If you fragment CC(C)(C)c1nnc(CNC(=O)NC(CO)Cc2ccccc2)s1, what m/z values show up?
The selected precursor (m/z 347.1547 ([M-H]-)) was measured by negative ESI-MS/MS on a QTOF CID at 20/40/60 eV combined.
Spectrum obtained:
213.082   100 = C8H13N4OS-, 347.156   51 = C17H23N4O2S-, 176.071   11 = C10H10NO2-, 116.054   8, 87.002   5 = C2H3N2S-, 143.065   5 = C6H11N2S-, 112.982   4, 98.036   4, 96.020   3
CCS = 184.3
